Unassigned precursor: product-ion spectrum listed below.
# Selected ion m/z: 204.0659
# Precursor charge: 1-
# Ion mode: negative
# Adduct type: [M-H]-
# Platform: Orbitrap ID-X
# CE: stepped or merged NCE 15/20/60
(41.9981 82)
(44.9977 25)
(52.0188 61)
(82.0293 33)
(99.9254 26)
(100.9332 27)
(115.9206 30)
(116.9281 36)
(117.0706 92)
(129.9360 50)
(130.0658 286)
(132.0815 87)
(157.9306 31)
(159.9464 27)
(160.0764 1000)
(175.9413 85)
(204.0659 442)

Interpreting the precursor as [M-H]- gives M = 204.0659 + 1.0073, i.e. 205.0732 Da.
Of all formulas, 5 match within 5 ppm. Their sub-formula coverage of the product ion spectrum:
C6H12ClN5O +0.7 ppm, 9%
C5H12N5O2P +1.5 ppm, 25%
C9H13F2NS -2.4 ppm, 12%
C6H11F4NO2 +2.9 ppm, 1%
C11H11NO3 -3.5 ppm, 84%
Flag: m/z 132.0815 has no C5H12N5O2P-derived formula; C11H11NO3 gives C9H10N-.
Chosen: C11H11NO3. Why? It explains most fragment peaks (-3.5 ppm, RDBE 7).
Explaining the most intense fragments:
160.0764 C10H10NO-, loss of carbon dioxide (CO2)
132.0815 C9H10N-, loss of C2O3
130.0658 C9H8N-, loss of C2H2O3
82.0293 C4H4NO-, loss of C7H6O2
52.0188 C3H2N-, loss of C8H8O3
41.9981 CNO-, loss of C10H10O2; cyanate
Identity: Cinnamoylglycine, C11H11NO3, structure c1ccccc1C=CC(=O)NCC(=O)O.
How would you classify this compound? Amino acids, peptides, and analogues
